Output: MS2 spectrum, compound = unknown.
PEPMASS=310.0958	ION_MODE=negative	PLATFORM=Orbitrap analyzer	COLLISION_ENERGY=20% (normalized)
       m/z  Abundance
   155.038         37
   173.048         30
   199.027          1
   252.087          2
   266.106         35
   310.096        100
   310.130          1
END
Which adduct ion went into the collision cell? [M-H]-
Provide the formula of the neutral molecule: C14H18ClN3O3
Structure, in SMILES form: CC(C)c1ncc(Cl)c(C(=O)N2CCC(C)(C(=O)O)C2)n1
